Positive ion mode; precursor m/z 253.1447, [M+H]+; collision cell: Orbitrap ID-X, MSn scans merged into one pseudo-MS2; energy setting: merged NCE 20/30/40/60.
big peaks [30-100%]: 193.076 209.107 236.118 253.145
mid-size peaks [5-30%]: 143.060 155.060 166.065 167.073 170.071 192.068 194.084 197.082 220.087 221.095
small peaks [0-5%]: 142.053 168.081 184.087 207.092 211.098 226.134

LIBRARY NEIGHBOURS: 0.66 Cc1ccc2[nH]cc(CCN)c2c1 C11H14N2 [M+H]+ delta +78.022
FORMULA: C15H16N4
SMILES: CC1CCN(c2cccc(-n3cccn3)c2C#N)C1
